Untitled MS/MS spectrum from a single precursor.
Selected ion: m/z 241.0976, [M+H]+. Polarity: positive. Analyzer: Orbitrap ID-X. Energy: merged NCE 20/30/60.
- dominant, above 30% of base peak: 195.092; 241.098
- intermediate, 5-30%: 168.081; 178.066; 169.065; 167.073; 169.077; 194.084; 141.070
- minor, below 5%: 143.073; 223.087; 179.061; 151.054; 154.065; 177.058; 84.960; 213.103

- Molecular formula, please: C14H12N2O2
- Canonical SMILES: c1(C=Cc2ccc(N)cc2)cccc(C(=O)O)n1
